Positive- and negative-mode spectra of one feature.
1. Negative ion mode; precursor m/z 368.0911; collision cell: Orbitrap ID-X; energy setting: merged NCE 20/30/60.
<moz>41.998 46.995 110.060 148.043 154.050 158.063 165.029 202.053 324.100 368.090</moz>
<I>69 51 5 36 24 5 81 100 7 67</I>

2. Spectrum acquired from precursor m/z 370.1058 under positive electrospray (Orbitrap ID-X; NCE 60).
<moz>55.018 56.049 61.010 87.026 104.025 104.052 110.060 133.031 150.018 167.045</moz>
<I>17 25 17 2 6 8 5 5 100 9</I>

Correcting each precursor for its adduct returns 369.0984 from 368.0911 as [M-H]-, 369.0985 from 370.1058 as [M+H]+.
formula: C15H19N3O6S
fragments: from the [M-H]- precursor, 202.053 C8H12NO3S-; 165.029 C7H5N2O3-; 148.043 C5H10NO2S-; 46.995 CH3S-; 41.998 CNO-
smiles: CSCCC(NC(=O)CCNC(=O)c1ccc([N+](=O)[O-])cc1)C(=O)O
